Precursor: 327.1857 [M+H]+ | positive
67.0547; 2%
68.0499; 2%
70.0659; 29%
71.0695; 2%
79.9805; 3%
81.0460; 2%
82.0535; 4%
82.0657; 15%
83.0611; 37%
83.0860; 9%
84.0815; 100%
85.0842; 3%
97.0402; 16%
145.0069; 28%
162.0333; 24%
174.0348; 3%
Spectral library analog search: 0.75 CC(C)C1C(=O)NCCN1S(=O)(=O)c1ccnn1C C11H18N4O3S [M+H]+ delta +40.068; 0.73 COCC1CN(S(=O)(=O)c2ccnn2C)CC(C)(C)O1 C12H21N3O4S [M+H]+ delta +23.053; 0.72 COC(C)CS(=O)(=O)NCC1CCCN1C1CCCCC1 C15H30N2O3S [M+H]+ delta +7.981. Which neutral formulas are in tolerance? C12H27FN4O3S (-1.1 ppm), C10H21F3N8O (-1.9 ppm), C15H26N4O2S (+2.4 ppm), C18H28FO2P (-8.2 ppm), C20H26N2S (-10.0 ppm); 31 CHNOPSFCl formulas within 10 ppm. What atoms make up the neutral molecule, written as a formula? C15H26N4O2S. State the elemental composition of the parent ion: C15H27N4O2S+. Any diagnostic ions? 70.0659 = pyrrolinium (proline/pyrrolidine immonium). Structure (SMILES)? Cn1nccc1S(=O)(=O)NCC1CCCN1C1CCCCC1. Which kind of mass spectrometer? Bruker timsTOF Pro 2. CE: 60 eV. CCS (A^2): 175.4.
